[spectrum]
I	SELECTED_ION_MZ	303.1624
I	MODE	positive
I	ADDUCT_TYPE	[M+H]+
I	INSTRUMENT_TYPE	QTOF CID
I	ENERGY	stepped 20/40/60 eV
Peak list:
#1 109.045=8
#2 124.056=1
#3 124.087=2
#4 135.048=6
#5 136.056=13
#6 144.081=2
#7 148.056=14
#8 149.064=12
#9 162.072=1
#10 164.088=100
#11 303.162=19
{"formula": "C16H19FN4O", "smiles": "Cc1cc(NC(=O)CN2CCCc3cc(F)ccc32)n(C)n1"}
